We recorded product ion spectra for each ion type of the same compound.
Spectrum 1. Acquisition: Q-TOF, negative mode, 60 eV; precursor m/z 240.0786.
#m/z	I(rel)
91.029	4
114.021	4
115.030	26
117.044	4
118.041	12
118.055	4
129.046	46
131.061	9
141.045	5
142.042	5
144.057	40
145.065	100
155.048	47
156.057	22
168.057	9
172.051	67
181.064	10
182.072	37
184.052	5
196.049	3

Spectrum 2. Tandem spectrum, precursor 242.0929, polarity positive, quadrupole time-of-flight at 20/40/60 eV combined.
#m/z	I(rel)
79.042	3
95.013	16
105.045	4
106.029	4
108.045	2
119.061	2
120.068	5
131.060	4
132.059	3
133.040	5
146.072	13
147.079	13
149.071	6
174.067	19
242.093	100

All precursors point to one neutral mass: 241.0859 from 240.0786 as [M-H]-; 241.0856 from 242.0929 as [M+H]+.
FORMULA: C13H11N3O2
FRAGMENTS: from the [M-H]- precursor, 182.072 C11H8N3-, 172.051 C9H6N3O-, 144.057 C8H6N3-, 129.046 C8H5N2-, 115.030 C7H3N2-
NAME: N-(2-methyl-1H-1,3-benzodiazol-5-yl)furan-2-carboxamide
SMILES: Cc1nc2cc(NC(=O)c3ccco3)ccc2[nH]1
